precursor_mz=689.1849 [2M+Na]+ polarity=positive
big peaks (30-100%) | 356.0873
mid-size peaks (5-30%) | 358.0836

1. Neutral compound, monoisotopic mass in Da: 333.0970
2. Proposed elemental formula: C16H19N3OS2
3. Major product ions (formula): 356.0873 C16H19N3NaOS2+
4. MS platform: Bruker timsTOF Pro 2
5. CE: 40 eV
6. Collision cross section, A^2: 249.7
